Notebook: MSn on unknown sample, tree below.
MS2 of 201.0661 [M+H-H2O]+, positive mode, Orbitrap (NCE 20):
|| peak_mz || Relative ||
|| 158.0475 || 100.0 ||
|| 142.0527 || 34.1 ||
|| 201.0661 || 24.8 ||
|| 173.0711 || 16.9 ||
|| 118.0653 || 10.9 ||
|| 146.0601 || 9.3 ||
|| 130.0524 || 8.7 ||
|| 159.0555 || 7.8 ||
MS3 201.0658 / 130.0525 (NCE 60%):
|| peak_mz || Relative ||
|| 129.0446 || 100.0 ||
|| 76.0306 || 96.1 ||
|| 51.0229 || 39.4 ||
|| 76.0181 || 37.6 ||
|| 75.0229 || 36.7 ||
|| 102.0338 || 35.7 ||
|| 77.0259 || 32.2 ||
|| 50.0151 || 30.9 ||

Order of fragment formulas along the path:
C11H9N2O2+, minus C3H3O2 gives C8H6N2+
{"formula": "C11H10N2O3", "smiles": "n1c(C(=O)O)ccn1-c1ccc(OC)cc1"}
